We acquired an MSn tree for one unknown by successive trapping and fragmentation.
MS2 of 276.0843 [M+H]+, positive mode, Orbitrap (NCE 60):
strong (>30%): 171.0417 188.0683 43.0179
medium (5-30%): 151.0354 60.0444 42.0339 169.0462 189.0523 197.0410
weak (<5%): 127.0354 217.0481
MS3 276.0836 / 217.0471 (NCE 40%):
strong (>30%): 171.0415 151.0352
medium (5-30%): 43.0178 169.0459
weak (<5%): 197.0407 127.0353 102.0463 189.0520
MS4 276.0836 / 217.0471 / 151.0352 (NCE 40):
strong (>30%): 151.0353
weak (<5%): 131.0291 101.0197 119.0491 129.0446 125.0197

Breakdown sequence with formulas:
C12H13F3NO3+, minus C2H5NO gives C10H8F3O2+, minus CH3FO2 gives C9H5F2+
{"formula": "C12H12F3NO3", "smiles": "CC(=O)NC(C)(C(=O)O)c1cccc(C(F)(F)F)c1", "name": "2-acetamido-2-[3-(trifluoromethyl)phenyl]propanoic acid"}
